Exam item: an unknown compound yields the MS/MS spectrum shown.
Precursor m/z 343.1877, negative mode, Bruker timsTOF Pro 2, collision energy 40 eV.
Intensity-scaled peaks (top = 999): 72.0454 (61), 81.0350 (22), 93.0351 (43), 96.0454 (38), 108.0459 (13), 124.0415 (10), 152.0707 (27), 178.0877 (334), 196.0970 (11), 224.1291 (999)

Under [M+HCOO]-, neutral M equals 343.1877 - 44.9982 = 298.1895 Da.
Candidate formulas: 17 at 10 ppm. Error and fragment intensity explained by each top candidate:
C15H26N2O4 +0.8 ppm, 100%
C16H22N6 -3.7 ppm, 100%
C11H22N8O2 +9.8 ppm, 100%
Fragments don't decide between C15H26N2O4 and C16H22N6 here. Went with C15H26N2O4 (+0.8 ppm, RDBE 4).
Assign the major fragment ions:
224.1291 C12H18NO3-, loss of C4H9NO3
178.0877 C10H12NO2-, loss of C6H15NO4
96.0454 C5H6NO-, loss of C11H21NO5
93.0351 C6H5O-, loss of C10H22N2O5
72.0454 C3H6NO-, loss of C13H21NO5
Cleaved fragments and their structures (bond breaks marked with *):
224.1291 *C1(O)CCCN(C(=O)C2CC(OCC)C2)C1
178.0877 *C1CC(C(=O)N2CCCC(*)(O)C2)C1
72.0454 *CC(=O)NC
Identified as 2-[1-(3-ethoxycyclobutanecarbonyl)-3-hydroxypiperidin-3-yl]-N-methylacetamide (C15H26N2O4); SMILES: CCOC1CC(C(=O)N2CCCC(O)(CC(=O)NC)C2)C1
Because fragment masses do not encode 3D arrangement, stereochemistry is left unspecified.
